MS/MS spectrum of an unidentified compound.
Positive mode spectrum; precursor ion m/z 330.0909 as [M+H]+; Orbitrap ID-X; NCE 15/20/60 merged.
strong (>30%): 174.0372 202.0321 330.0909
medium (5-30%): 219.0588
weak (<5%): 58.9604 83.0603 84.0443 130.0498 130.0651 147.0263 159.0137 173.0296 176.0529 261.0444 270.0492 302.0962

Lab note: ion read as [M+H]+, so M = 330.0909 - 1.0073 = 329.0836 Da.
formula_candidates=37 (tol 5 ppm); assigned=C16H15N3O3S; error=+0.6 ppm; rdbe=11
Assign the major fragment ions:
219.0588 C11H11N2OS+, loss of C5H5NO2
202.0321 C11H8NOS+, loss of C5H8N2O2
174.0372 C10H8NS+, loss of C6H8N2O3
83.0603 C4H7N2+, loss of C12H9NO3S
For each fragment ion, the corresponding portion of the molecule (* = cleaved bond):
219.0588 *NC(=O)c1cccc(-c2nc(C)cs2)c1
202.0321 *C(=O)c1cccc(-c2nc(C)cs2)c1
174.0372 *c1cccc(-c2nc(C)cs2)c1
It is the C16H15N3O3S compound drawn as O=C(NC1CCC(=O)NC1=O)c1cccc(-c2nc(C)cs2)c1.
